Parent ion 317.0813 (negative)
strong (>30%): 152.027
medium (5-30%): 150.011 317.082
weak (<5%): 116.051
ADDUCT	[M-H]-
CANDIDATE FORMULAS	C7H17Cl2FN8O (-0.2 ppm), C15H15ClN4O2 (+0.7 ppm), C15H23ClOS2 (+2.2 ppm); 76 CHNOPSFCl formulas within 10 ppm
FORMULA	C15H15ClN4O2
SMILES	Cc1cc(NC(=O)C(=O)N2CCc3cc(Cl)ccc32)nn1C
INSTRUMENT	Bruker timsTOF Pro 2
COLLISION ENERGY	stepped 20/40/60 eV
CCS	182.6
